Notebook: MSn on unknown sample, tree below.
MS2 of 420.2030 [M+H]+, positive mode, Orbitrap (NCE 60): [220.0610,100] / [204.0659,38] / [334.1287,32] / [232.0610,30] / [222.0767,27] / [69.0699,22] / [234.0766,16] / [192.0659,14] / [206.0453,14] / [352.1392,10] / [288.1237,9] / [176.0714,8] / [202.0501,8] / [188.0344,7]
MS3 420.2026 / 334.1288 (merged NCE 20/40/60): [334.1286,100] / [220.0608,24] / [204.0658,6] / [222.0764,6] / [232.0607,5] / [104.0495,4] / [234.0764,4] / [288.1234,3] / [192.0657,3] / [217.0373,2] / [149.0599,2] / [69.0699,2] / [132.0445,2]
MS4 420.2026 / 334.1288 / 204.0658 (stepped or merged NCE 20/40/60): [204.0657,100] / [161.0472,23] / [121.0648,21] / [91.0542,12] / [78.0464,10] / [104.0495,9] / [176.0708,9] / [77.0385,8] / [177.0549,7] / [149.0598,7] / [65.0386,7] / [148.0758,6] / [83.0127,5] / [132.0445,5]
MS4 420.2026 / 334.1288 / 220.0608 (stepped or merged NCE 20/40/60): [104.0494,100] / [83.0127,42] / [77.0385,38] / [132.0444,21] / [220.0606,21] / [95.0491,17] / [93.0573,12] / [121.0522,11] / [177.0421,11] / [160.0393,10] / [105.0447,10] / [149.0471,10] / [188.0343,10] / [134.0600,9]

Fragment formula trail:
C22H30NO7+, minus C5H10O gives C17H20NO6+, minus C6H10O3 gives C11H10NO3+
C22H30NO7+, minus C5H10O gives C17H20NO6+, minus C6H10O2 gives C11H10NO4+
Proposed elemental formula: C22H29NO7
To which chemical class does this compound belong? Amino acids, peptides, and analogues
Structure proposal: CCC(C)C(C(=O)O)N1Cc2c(OCC=C(C)C)c(C)c(OC)c(C(=O)O)c2C1=O
